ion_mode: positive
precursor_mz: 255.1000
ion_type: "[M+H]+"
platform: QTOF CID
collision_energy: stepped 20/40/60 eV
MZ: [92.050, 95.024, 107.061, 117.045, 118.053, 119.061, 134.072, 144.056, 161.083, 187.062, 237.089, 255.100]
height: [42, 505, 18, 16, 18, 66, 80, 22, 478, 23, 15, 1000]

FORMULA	C12H10N6O
RDBE	11
GROUPS	amide, benzene ring, pyrazole
NAME	N-[3-(4H-1,2,4-triazol-3-yl)phenyl]-1H-pyrazole-4-carboxamide
SMILES	O=C(Nc1cccc(-c2nnc[nH]2)c1)c1cn[nH]c1
